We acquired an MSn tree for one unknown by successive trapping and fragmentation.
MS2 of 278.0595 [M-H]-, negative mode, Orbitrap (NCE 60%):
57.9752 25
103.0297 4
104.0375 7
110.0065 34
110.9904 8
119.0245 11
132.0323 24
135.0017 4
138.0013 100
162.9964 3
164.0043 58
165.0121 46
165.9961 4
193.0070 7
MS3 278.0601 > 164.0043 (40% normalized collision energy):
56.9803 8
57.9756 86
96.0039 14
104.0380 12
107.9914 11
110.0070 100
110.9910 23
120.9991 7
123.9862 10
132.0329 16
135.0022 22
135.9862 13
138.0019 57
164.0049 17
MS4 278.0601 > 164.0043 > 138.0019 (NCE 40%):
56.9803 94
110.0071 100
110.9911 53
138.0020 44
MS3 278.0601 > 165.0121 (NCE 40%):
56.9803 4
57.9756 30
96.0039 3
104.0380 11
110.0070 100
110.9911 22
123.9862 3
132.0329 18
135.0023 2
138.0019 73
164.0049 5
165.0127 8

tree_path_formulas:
C12H12N3O3S- -(C5H8NO2)-> C7H4N2OS- -(CN)-> C6H4NOS-
C12H12N3O3S- -(C5H7NO2)-> C7H5N2OS-
From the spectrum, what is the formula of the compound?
C12H13N3O3S
What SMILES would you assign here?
CC(C)NC(=O)Nc1nc2cc3c(cc2s1)OCO3
